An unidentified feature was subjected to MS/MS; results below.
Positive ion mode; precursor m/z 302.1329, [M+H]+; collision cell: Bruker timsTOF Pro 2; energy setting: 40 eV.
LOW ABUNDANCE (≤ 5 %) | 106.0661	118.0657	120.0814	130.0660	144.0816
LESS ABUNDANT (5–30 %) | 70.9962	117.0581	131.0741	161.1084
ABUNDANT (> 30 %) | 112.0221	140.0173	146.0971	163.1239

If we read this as [M+H]+, the neutral should be 302.1329 - 1.0073 = 301.1256 Da.
Formula: C16H19N3OS, +2.5 ppm, RDBE 9 (one of 33 candidates at 10 ppm).
Major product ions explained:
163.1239 C10H15N2+, loss of C6H5NOS
161.1084 C10H13N2+, loss of C6H7NOS
146.0971 C10H12N+, loss of C6H8N2OS
140.0173 C6H6NOS+, loss of C10H14N2
112.0221 C5H6NS+, loss of C11H14N2O
Identified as Cc1nc(CC(=O)N2CCC(c3ccccn3)CC2)cs1 (molecular formula C16H19N3OS).
